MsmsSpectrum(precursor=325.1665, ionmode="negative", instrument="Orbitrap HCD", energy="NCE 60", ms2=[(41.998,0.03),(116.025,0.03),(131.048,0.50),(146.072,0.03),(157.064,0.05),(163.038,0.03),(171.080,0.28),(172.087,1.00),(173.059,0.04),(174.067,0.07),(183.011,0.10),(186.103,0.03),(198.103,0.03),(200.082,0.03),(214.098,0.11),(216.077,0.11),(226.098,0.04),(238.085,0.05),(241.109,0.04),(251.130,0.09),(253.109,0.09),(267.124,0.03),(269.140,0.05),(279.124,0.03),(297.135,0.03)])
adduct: [M-H]-
candidate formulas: C15H26ClF3N2 (+0.4 ppm), C14H27FO7 (-0.9 ppm), C18H22N4O2 (-1.5 ppm), C13H25F3N4S (-4.4 ppm), C12H28Cl2N6 (-4.5 ppm); 17 CHNOPSFCl formulas within 5 ppm
formula: C18H22N4O2
smiles: C1CN(C(=O)c2ccnc3nc(CC4CC4)[nH]c23)C2(CCC2)CO1
